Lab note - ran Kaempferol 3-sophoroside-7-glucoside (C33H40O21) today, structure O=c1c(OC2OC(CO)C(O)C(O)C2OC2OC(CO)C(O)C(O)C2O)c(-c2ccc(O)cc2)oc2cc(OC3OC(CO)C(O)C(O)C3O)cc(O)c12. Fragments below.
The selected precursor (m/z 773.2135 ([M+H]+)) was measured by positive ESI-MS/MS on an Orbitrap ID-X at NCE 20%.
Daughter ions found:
strong (>30%): 287.055 449.107
medium (5-30%): 85.028 145.049
weak (<5%): 127.039
